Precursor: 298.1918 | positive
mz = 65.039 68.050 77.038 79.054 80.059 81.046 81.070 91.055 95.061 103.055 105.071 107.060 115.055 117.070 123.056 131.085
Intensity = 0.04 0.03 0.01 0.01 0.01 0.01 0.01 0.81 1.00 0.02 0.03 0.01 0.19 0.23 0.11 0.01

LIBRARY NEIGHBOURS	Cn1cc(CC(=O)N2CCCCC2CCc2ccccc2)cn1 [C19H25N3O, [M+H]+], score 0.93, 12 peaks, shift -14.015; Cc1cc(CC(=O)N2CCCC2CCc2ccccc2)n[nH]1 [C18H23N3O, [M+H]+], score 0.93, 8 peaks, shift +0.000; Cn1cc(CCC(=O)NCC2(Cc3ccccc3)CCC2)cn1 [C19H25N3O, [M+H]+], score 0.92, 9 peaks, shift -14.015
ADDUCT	[M+H]+
NEUTRAL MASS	297.1841
FORMULA	C18H23N3O
PRECURSOR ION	C18H24N3O+
FRAGMENTS	123.056 C6H7N2O+; 117.070 C9H9+; 115.055 C9H7+; 95.061 C5H7N2+; 91.055 C7H7+
SMILES	Cn1cc(CC(=O)N2CCCC2CCc2ccccc2)cn1
NAME	2-(1-methyl-1H-pyrazol-4-yl)-1-[2-(2-phenylethyl)pyrrolidin-1-yl]ethan-1-one
INSTRUMENT	Bruker timsTOF Pro 2
COLLISION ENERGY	60 eV
CCS	170.4
